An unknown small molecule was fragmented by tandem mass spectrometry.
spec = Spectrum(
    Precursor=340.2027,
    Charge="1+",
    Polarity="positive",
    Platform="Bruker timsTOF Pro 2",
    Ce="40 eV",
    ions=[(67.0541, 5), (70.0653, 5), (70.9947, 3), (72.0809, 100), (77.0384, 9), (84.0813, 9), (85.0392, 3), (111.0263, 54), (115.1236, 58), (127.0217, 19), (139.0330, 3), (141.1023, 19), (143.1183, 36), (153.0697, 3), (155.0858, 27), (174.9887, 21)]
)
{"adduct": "[M+H]+", "formula": "C20H25N3O2", "smiles": "CCN1CCCN(C(=O)NCCc2cccc3ccccc23)CC1=O"}
